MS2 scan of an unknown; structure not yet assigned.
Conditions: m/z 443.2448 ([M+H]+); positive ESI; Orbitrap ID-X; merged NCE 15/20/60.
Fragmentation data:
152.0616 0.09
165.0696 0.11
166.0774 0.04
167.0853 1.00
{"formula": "C27H30N4O2", "smiles": "c1ccc(C(c2ccccc2)N2CCN(C(=O)c3cc(C4CCOCC4)ncn3)CC2)cc1"}
